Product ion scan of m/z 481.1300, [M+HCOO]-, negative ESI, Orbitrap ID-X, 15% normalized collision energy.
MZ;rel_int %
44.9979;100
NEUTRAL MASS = 436.1336
FORMULA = C20H25ClN4O3S
NAME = 8-{[4-(4-CHLOROPHENYL)PIPERAZIN-1-YL]SULFONYL}-2-ETHYL-1H,2H,3H,4H,5H-PYRROLO[1,2-A][1,4]DIAZEPIN-1-ONE
SMILES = c1cc(N2CCN(S(=O)(=O)c3cc4n(c3)CCCN(CC)C4=O)CC2)ccc1Cl
